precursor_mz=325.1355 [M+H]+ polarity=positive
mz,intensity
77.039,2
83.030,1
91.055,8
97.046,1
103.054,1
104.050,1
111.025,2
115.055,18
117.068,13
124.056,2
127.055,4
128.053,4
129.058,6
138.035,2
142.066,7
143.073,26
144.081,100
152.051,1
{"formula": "C19H17FN2O2", "precursor_ion": "C19H18FN2O2+", "rdbe": "12", "smiles": "Cc1cccc2[nH]cc(CC(=O)N3CCOc4ccc(F)cc43)c12", "instrument": "Bruker timsTOF Pro 2", "collision_energy": "60 eV", "ccs": "173.3"}
